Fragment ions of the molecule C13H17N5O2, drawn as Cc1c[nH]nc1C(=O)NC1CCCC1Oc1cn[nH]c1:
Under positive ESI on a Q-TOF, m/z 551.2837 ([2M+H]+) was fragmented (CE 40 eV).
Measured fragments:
84.0800 16
109.0395 4
175.0863 7
192.1134 100
CCS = 222.8
